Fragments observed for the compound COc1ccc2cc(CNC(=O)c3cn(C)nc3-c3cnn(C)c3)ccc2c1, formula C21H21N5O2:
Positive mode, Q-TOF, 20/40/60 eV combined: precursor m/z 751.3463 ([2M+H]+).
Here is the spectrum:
171.081[524], 189.077[110], 376.177[999]
Collision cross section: 266.2
